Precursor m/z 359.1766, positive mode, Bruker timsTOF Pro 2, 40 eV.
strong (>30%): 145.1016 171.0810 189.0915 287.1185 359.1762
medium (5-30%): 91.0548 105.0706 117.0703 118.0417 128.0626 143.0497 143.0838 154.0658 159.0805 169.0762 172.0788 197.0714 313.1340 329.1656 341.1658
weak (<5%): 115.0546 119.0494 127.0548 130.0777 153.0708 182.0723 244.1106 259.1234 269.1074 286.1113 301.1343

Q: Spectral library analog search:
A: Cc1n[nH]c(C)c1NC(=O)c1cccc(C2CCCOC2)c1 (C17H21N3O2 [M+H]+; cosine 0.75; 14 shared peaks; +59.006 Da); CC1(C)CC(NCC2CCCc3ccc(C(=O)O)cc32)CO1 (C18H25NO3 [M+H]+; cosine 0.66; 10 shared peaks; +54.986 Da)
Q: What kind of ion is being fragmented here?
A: [M+H]+
Q: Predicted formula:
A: C23H22N2O2
Q: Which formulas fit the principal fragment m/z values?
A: 287.1185 C19H15N2O+, 189.0915 C12H13O2+, 171.0810 C12H11O+, 145.1016 C11H13+, 117.0703 C9H9+
Q: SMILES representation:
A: c1cc(NC(=O)c2cccc(C3CCCOC3)c2)cc(-c2ccncc2)c1
Q: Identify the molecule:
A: 3-(oxan-3-yl)-N-[3-(pyridin-4-yl)phenyl]benzamide
